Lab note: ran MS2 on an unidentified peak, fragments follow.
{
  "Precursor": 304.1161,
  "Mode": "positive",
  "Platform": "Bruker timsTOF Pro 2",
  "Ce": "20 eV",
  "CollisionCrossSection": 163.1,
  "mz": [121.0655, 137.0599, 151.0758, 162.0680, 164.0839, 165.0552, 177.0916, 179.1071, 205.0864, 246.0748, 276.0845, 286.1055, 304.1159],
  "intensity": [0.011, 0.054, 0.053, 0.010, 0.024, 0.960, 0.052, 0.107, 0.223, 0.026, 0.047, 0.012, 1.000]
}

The [M+H]+ assignment implies a neutral mass of 304.1161 - 1.0073 = 303.1088 Da.
Elemental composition C14H16F3NO3 (+2.0 ppm, RDBE 6), picked from 44 formulas within 10 ppm.
Annotated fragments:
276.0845 C12H13F3NO3+, loss of ethylene (C2H4)
205.0864 C12H13O3+, loss of C2H4F3N
165.0552 C9H9O3+, loss of C5H8F3N
137.0599 C8H9O2+, loss of C6H8F3NO
Pieces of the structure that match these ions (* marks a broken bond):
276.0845 *CN(CC(F)(F)F)C(=O)c1cc(OC)cc(OC)c1
165.0552 *C(=O)c1cc(OC)cc(OC)c1
137.0599 *c1cc(OC)cc(OC)c1
The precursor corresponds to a C14H16F3NO3 species with structure C=CCN(CC(F)(F)F)C(=O)c1cc(OC)cc(OC)c1.
